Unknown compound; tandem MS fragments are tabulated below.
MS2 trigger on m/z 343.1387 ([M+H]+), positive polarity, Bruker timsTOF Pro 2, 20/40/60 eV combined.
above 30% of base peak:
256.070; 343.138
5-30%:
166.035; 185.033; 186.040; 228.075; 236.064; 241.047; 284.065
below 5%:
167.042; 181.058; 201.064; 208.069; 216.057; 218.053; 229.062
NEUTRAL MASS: 342.1304
PRECURSOR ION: C15H18F3N4O2+
FRAGMENTS: 284.065 C12H9F3N3O2+, 256.070 C11H9F3N3O+, 228.075 C10H9F3N3+, 186.040 C8H5F3N2+, 185.033 C8H4F3N2+, 167.042 C8H5F2N2+
FORMULA: C15H17F3N4O2
RDBE: 8
GROUPS: amide, pyridine, imidazole, trifluoromethyl
SMILES: CC(C)NC(=O)C(C)NC(=O)c1ccc2nc(C(F)(F)F)cn2c1
